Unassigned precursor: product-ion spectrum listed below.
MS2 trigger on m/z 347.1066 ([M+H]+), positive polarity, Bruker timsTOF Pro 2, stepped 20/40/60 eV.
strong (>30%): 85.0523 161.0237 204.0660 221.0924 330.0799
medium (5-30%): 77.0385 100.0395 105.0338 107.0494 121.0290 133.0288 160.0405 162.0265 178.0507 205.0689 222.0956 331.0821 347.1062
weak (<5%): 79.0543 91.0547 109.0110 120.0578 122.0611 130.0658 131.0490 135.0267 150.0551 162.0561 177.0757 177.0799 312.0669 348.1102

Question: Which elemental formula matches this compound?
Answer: C17H18N2O4S
Question: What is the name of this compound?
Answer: 3-({[2-(benzenesulfinyl)ethyl]carbamoyl}methoxy)benzamide
Question: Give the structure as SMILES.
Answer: NC(=O)c1cccc(OCC(=O)NCCS(=O)c2ccccc2)c1
